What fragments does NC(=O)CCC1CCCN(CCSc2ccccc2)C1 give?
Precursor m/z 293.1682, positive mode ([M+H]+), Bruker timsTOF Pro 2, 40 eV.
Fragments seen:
peak_mz = [109.011, 137.042, 135.027, 103.055, 104.063, 91.055]
h = [100, 70, 44, 7, 5, 3]
assignment = ["C6H5S+", "C8H9S+", "C8H7S+", "", "C8H8+", "C7H7+"]
